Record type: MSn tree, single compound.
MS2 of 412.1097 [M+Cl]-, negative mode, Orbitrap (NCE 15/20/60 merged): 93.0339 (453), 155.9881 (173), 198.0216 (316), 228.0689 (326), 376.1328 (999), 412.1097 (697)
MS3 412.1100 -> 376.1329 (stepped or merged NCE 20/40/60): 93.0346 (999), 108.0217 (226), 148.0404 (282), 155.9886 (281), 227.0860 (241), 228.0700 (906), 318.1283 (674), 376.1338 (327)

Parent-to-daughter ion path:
C18H23ClN3O4S- -(ClH)-> C18H22N3O4S-
FORMULA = C18H23N3O4S
SMILES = CCC(C)NS(=O)(=O)c1ccc(OCC(=O)NCc2ccncc2)cc1
